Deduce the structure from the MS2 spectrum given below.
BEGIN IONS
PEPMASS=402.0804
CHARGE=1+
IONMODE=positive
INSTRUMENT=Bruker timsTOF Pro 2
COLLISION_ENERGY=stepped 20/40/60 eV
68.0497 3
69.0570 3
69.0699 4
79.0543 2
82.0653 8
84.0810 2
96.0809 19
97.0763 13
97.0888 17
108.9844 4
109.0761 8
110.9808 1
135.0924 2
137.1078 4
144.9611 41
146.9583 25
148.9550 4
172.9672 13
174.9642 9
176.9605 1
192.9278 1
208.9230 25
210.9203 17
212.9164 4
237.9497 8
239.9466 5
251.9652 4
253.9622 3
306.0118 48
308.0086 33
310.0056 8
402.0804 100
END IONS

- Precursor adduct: [M+H]+
- Computed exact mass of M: 401.0732
- Which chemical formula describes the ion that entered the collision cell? C17H22Cl2N3O2S+
- List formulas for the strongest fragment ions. 306.0118 C12H14Cl2NO2S+, 208.9230 C6H3Cl2O2S+, 144.9611 C6H3Cl2+
- How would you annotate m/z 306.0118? C12H14Cl2NO2S+
- Anyone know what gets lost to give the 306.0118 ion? C5H8N2
- what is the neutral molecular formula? C17H21Cl2N3O2S
- rdbe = 8
- Functional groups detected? sulfonamide, benzene ring, piperidine, pyrazole, aryl chloride
- Canonical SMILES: c1cc(Cl)c(S(=O)(=O)N2CCC(Cn3nc(C)cc3C)CC2)cc1Cl
